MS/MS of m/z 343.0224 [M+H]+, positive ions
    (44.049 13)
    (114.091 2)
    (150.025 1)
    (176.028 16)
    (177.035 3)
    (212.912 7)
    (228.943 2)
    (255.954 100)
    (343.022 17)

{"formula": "C12H15BrN4OS", "fragments": "255.954 C8H7BrN3S+; 176.028 C8H6N3S+; 44.049 C2H6N+", "rdbe": "7", "groups": "tertiary amine; morpholine; thiophene; pyrimidine; aryl bromide", "smiles": "c12cc(Br)sc1c(NCCN1CCOCC1)ncn2", "instrument": "Orbitrap ID-X", "collision_energy": "stepped or merged NCE 20/30/60"}
